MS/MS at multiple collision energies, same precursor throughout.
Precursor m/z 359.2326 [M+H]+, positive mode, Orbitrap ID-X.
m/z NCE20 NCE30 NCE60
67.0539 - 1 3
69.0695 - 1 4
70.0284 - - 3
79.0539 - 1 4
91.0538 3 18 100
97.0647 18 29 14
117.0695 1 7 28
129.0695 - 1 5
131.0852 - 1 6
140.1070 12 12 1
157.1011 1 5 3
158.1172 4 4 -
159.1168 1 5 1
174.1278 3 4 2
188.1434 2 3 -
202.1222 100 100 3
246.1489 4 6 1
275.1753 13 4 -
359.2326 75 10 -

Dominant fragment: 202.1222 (C13H16NO+) at low energy, 91.0538 (C7H7+) at high energy.
Peak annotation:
275.1753 C16H23N2O2+; 202.1222 C13H16NO+; 140.1070 C8H14NO+; 117.0695 C9H9+; 97.0647 C6H9O+; 91.0538 C7H7+
What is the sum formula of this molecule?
C21H30N2O3
Structure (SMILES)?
c1ccccc1CC1CCN(C(=O)N2CCOC3(CCCOC3)C2)CC1
